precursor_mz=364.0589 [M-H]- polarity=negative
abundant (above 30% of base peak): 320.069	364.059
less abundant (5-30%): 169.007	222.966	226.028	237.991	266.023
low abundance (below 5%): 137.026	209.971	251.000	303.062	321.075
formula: C17H16ClNO6
precursor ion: C17H15ClNO6-
fragments: 320.069 C16H15ClNO4-; 226.028 C10H9ClNO3-; 169.007 C8H6ClO2-
neutral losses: CO2 (carbon dioxide) to 320.069
groups: carboxylic acid, amide, benzene ring, furan, aryl chloride
smiles: Cc1oc(CN(C)C(=O)c2cc(Cl)c3c(c2)OCCO3)cc1C(=O)O
instrument: Bruker timsTOF Pro 2
collision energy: stepped 20/40/60 eV
ccs: 179.2
